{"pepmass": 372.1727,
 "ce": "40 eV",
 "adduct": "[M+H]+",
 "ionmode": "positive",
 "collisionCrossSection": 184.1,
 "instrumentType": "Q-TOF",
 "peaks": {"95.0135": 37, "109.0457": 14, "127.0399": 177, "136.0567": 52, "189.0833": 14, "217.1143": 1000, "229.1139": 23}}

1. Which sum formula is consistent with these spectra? C20H22FN3O3
2. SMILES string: C1(C)(C)CN(C(=O)C2(C(=O)OC)CC2)C1c1nccn1-c1ccc(F)cc1
